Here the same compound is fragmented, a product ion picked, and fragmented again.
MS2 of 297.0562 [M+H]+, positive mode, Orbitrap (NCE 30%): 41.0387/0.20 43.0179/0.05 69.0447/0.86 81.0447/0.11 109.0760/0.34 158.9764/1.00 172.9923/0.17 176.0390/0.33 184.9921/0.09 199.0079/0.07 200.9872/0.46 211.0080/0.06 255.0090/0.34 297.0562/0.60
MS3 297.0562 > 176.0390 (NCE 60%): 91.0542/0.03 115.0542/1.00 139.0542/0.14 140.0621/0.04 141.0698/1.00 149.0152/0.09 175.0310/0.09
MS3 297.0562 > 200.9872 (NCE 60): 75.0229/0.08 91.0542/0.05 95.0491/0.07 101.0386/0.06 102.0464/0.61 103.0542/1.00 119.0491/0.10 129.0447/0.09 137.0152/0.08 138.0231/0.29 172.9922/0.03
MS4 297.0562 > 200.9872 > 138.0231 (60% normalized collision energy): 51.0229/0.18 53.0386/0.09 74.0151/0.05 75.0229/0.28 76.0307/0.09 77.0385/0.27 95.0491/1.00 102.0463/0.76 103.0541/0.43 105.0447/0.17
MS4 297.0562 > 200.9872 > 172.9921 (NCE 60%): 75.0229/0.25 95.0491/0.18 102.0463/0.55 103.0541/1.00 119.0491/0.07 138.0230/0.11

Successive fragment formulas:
C14H15Cl2N2O+ -(C3H6ClN2O)-> C11H9Cl+
C14H15Cl2N2O+ -(C5H8N2)-> C9H7Cl2O+ -(CClO)-> C8H7Cl+
C14H15Cl2N2O+ -(C5H8N2)-> C9H7Cl2O+ -(CO)-> C8H7Cl2+
Which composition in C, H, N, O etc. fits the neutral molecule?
C14H14Cl2N2O
What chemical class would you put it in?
Benzenoids > Benzene and substituted derivatives > Benzylethers
Biosynthetic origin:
Alkaloids > Histidine alkaloids > Imidazole alkaloids
Which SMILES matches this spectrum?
c1c(Cl)ccc(C(Cn2ccnc2)OCC=C)c1Cl
Title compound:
Enilconazole
Organisms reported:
Ganoderma lucidum
